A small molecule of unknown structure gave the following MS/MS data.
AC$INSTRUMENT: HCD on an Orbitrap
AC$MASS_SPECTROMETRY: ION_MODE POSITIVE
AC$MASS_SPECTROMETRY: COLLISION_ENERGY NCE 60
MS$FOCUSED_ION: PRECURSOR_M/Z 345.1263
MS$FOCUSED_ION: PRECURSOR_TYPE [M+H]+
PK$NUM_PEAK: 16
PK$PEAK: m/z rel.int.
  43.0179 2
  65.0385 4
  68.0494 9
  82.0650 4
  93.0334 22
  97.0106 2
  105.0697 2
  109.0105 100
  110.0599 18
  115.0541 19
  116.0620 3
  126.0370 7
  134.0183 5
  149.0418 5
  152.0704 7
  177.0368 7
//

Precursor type [M+H]+; M(neutral) = 345.1263 - 1.0073 = 344.1190 Da.
Note: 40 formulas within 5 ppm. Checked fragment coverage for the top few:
C18H20N2O3S -1.3 ppm, 100%
C12H21N6O2PS +1.7 ppm, 100%
C11H17FN8O2S +3.2 ppm, 100%
C15H21FN2O4S -4.6 ppm, 100%
Fragment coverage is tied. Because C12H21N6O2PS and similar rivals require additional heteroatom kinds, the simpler C18H20N2O3S is chosen (-1.3 ppm; RDBE 10).
Peak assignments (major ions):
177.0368 C10H9OS+, loss of C8H12N2O2
152.0704 C8H10NO2+, loss of C10H11NOS
149.0418 C9H9S+, loss of C9H12N2O3
134.0183 C8H6S+, loss of C10H15N2O3
126.0370 C6H8NS+, loss of C12H13NO3
110.0599 C6H8NO+, loss of C12H13NO2S
109.0105 C6H5S+, loss of C12H16N2O3
93.0334 C6H5O+, loss of C12H16N2O2S
68.0494 C4H6N+, loss of C14H15NO3S
All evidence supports C18H20N2O3S with the connectivity c1(CCC(=O)NCC(c2ccsc2)c2ccco2)c(C)noc1C.
